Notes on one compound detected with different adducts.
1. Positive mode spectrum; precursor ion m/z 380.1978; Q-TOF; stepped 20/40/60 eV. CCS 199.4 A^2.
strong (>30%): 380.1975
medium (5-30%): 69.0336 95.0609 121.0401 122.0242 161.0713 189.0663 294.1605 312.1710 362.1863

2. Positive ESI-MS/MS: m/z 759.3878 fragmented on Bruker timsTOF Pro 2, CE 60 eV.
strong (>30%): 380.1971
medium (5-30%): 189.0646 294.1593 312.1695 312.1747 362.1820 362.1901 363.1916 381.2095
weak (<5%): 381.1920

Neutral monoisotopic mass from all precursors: 379.1905 from 380.1978 as [M+H]+; 379.1903 from 759.3878 as [2M+H]+.
1. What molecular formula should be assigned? C22H25N3O3
2. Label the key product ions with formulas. from the [M+H]+ precursor, 362.1863 C22H24N3O2+, 312.1710 C18H22N3O2+, 294.1605 C18H20N3O+, 189.0663 C10H9N2O2+, 121.0401 C6H5N2O+
3. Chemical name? N-{4-[(3R,4R)-3-(hydroxymethyl)-4-phenylpiperidine-1-carbonyl]pyridin-2-yl}cyclopropanecarboxamide
4. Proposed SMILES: O=C(Nc1cc(C(=O)N2CCC(c3ccccc3)C(CO)C2)ccn1)C1CC1
